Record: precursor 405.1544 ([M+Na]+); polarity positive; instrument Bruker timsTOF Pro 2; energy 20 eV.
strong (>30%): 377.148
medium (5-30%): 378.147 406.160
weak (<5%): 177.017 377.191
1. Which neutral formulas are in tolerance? C17H29ClF2N2OS (-1.4 ppm), C20H22N4O4 (+2.8 ppm), C10H20F2N10O4 (+3.9 ppm), C12H26N6O6S (+4.5 ppm), C14H31N4O2PS2 (+6.7 ppm); 90 CHNOPSFCl formulas within 10 ppm
2. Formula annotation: C20H22N4O4
3. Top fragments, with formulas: 377.148 C20H22N2NaO4+
4. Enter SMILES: C(#C)CCC1(CCNC(=O)c2ccc(N3C(=O)CC(C)(C)C3=O)cc2O)N=N1
